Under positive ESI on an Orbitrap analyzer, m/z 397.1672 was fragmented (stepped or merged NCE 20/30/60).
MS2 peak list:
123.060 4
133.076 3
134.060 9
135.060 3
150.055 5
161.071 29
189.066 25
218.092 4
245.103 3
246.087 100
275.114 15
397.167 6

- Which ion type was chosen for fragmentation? [M+H]+
- What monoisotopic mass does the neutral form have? 396.1598
- The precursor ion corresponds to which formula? C21H22FN4O3+
- Can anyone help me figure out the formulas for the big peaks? 275.114 C13H15N4O3+; 246.087 C12H12N3O3+; 245.103 C12H13N4O2+; 218.092 C11H12N3O2+; 189.066 C10H9N2O2+; 135.060 C9H8F+; 123.060 C8H8F+
- Formula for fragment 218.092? C11H12N3O2+
- Interpret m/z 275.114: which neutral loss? C8H7F
- What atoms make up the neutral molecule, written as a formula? C21H21FN4O3
- Degree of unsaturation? 13
- Which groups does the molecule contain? amide, benzene ring, pyridine, pyrimidine, aryl fluoride
- Tentative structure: CCc1c(C(=O)N2CCC2c2cccc(F)c2)cnc2c1c(=O)n(C)c(=O)n2C
